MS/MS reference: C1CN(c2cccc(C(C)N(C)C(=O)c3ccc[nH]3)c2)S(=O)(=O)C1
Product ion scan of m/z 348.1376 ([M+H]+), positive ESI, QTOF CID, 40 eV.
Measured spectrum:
132.0816 100
224.0744 40
158.0970 14
94.0294 11
125.0715 10
68.0498 7
160.1129 4
117.0579 4
143.0736 4
130.0657 3
105.0702 3
226.0717 2
104.0502 2
Ion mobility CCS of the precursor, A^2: 172.8
